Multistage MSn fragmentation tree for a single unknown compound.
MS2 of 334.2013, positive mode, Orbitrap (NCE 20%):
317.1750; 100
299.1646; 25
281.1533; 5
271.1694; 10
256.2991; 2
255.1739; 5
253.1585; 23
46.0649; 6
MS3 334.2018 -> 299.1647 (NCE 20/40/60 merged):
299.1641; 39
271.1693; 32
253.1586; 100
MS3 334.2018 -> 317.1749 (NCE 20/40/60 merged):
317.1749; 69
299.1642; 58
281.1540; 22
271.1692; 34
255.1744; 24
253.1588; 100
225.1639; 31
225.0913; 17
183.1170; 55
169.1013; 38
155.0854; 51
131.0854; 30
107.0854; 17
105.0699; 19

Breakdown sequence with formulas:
C19H28NO4+ -(H5NO)-> C19H23O3+
C19H28NO4+ -(H3N)-> C19H25O4+
Which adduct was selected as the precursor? [M+NH4]+
Neutral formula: C19H24O4
Name: 11a-Hydroxy-4,4,9-trimethyl-9-vinyl-1,2,3,4,9,10,11,11a-octahydrodibenzo[c,e]oxepine-5,7-dione
Please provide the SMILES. OC12CCC(C)(C=C)C=C1C(=O)OC(=O)C1=C2CCCC1(C)C
